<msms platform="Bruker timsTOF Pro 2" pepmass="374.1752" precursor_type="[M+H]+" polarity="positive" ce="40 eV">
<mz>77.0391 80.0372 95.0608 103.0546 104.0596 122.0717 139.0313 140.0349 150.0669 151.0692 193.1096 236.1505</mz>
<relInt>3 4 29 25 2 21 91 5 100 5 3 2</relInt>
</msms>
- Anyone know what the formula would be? C19H24ClN5O
- Deduced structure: CC(c1ccc(Cl)cc1)N1CCN(C(=O)c2cnc(N(C)C)cn2)CC1
- Molecule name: 5-{4-[1-(4-chlorophenyl)ethyl]piperazine-1-carbonyl}-N,N-dimethylpyrazin-2-amine
